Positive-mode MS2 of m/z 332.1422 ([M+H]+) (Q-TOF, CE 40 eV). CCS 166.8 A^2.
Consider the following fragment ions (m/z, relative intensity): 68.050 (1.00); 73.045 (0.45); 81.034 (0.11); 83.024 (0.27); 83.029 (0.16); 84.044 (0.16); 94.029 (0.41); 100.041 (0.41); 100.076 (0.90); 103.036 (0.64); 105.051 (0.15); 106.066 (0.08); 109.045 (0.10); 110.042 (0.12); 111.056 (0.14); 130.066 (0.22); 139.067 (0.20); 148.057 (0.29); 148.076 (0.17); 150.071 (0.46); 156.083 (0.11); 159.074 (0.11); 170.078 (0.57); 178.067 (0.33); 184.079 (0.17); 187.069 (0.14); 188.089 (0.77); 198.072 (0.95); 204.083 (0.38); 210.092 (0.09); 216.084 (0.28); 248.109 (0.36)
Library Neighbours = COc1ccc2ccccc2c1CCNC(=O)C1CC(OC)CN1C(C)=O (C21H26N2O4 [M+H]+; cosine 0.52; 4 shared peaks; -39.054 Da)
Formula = C14H19F2N3O4
Precursor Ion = C14H20F2N3O4+
Smiles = COC1CC(c2nc(C)no2)N(C(=O)C(F)(F)C2(O)CCC2)C1
